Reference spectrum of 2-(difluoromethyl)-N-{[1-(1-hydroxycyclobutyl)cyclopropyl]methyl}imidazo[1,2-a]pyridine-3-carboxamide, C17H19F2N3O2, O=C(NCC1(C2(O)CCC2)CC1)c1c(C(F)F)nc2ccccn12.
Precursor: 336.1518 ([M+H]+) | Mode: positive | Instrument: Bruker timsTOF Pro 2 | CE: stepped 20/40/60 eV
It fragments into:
large (>30%) | 336.153 [C17H20F2N3O2+]
medium (5-30%) | 149.052, 168.051 [C8H6F2N2+], 169.058 [C8H7F2N2+], 172.052, 177.046, 195.037 [C9H5F2N2O+], 212.064 [C9H8F2N3O+], 224.064 [C10H8F2N3O+], 250.080 [C12H10F2N3O+], 318.142 [C17H18F2N3O+]
small (<5%) | 78.034 [C5H4N+], 144.056, 156.058, 167.042 [C8H5F2N2+], 170.036, 182.071 [C11H8N3+], 190.042, 210.067, 290.111 [C15H14F2N3O+]
Ion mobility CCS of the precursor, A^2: 177.0
